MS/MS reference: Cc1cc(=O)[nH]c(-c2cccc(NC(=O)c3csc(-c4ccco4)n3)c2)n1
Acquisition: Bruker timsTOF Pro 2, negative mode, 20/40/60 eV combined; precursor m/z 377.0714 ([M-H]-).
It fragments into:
+++ (30-100%)	226.0628 377.0718
++ (5-30%)	150.0022 183.0566 200.0821
